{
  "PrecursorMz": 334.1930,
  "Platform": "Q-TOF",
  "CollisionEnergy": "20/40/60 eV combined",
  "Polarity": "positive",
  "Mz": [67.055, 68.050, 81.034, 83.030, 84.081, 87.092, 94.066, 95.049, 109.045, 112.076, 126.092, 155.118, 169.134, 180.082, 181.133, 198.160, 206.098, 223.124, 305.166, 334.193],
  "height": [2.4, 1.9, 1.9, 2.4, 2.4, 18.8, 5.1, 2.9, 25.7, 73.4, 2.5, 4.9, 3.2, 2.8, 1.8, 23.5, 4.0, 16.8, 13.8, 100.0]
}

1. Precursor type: [M+H]+
2. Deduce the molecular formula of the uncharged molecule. C18H24FN3O2
3. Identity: 5-{4-[2-(3-fluorophenyl)acetyl]piperazin-1-yl}azepan-2-one
4. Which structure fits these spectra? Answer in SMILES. O=C1CCC(N2CCN(C(=O)Cc3cccc(F)c3)CC2)CCN1
